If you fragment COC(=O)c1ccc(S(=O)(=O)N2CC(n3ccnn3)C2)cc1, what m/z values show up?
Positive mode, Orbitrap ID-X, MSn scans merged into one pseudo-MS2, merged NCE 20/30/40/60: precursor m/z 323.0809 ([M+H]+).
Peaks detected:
- Abundant, > 30 %: 254.048 [C11H12NO4S+]	199.006 [C8H7O4S+]	163.050	153.055	135.044 [C8H7O2+]	119.013 [C7H3O2+]	103.018 [C7H3O+]	75.023 [C6H3+]
- Less abundant, 5–30 %: 323.081 [C13H15N4O4S+]	309.065 [C12H13N4O4S+]	121.028 [C7H5O2+]	120.020 [C7H4O2+]	111.044	109.065 [C7H9O+]	95.049 [C6H7O+]	92.026 [C6H4O+]	91.018 [C6H3O+]	77.038 [C6H5+]	74.015 [C6H2+]	63.023
